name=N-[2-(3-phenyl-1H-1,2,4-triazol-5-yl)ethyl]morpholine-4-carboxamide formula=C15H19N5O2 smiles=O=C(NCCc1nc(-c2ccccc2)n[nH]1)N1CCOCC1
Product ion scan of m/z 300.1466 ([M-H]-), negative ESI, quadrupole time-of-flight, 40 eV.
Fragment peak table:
LARGE (above 30% of base peak):
158.0728 [C9H8N3-]
MEDIUM (5-30%):
213.0790 [C11H9N4O-], 115.0432
SMALL (below 5%):
130.0645
CCS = 175.7
